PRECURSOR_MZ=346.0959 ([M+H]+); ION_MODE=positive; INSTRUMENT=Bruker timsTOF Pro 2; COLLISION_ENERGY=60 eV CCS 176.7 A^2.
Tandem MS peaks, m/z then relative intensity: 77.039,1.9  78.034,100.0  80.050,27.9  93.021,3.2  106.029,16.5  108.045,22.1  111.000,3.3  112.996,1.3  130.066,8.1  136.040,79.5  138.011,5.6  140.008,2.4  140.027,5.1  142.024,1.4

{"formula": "C17H16ClN3O3", "smiles": "COc1ncccc1C(=O)NC1CCN(c2ccccc2Cl)C1=O"}
